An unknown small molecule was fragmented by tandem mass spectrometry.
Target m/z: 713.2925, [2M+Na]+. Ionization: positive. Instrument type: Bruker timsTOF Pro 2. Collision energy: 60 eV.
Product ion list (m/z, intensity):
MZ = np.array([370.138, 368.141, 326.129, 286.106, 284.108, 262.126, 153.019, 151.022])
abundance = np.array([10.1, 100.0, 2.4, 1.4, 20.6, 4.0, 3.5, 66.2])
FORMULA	C18H23N3O2S
SMILES	Cc1nc(C2(NC(=O)c3cc4c(s3)CCC4)CCCCCC2)no1
